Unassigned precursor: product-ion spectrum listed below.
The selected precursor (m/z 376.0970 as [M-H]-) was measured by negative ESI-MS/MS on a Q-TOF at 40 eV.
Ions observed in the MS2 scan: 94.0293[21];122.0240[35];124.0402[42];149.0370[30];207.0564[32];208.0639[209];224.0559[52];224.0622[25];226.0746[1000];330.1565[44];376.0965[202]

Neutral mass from [M-H]-: 376.0970 + 1.0073 = 377.1043 Da.
Mass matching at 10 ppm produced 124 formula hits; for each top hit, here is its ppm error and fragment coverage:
C20H16ClN5O -0.2 ppm, 97%
C19H16N5O2P +0.3 ppm, 97%
C17H19N3O5S -0.7 ppm, 97%
C15H13F2N7O3 -1.4 ppm, 97%
C18H12FN7O2 +1.7 ppm, 97%
Tie-break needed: C17H19N3O5S = C20H16ClN5O on fragment coverage. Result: C17H19N3O5S (-0.7 ppm, RDBE 10).
Consistent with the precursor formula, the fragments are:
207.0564 C13H7N2O-, loss of C4H11NO4S
124.0402 C6H6NO2-, loss of C11H12N2O3S
122.0240 C6H4NO2-, loss of C11H14N2O3S
Each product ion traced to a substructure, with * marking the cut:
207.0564 *c1ccc(CNC(=O)c2ncccc2*)cc1
124.0402 *C(=O)c1ncccc1O
122.0240 *C(=O)c1ncccc1O
These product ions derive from O=C(NCc1ccc(S(=O)(=O)N2CCOCC2)cc1)c1ncccc1O, molecular formula C17H19N3O5S.
